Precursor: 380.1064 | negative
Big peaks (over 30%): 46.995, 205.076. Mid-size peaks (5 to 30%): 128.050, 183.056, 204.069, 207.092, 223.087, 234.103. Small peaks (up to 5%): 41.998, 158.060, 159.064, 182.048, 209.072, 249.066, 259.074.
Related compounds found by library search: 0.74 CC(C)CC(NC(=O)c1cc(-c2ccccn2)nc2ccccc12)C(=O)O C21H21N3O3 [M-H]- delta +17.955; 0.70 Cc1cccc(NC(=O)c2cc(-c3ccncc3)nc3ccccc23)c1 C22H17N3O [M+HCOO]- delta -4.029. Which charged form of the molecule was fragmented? [M-H]-. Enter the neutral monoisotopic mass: 381.1147. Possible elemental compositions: C14H20N7O2PS (0.0 ppm), C17H17F2N3O5 (+0.1 ppm), C19H21ClFNO4 (-1.7 ppm), C20H19N3O3S (-2.7 ppm), C8H16F5N9OS (+4.7 ppm); 68 CHNOPSFCl formulas within 5 ppm. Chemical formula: C20H19N3O3S. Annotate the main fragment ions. 234.103 C15H12N3-, 209.072 C13H9N2O-, 207.092 C14H11N2-, 205.076 C14H9N2-, 183.056 C11H7N2O-, 182.048 C11H6N2O-, 46.995 CH3S-, 41.998 CNO-. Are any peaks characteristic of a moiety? 41.998 = cyanate. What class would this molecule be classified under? Carboxylic acids and derivatives / Amino acids, peptides, and analogues. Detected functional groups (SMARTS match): carboxylic acid; amide; thioether; benzene ring; pyridine. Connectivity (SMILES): CSCCC(NC(=O)c1cc(-c2ccccn2)nc2ccccc12)C(=O)O. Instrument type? Orbitrap ID-X. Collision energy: NCE 60.
